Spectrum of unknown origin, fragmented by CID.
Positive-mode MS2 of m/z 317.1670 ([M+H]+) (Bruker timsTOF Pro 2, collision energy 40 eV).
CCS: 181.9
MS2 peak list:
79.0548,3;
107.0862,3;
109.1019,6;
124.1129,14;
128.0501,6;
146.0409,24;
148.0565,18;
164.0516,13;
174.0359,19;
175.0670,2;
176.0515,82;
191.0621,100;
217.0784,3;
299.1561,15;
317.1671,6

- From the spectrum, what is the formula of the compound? C18H21FN2O2
- Title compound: N-(4-ethyl-4-hydroxycyclohexyl)-8-fluoroquinoline-3-carboxamide
- Which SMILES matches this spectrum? CCC1(O)CCC(NC(=O)c2cnc3c(F)cccc3c2)CC1
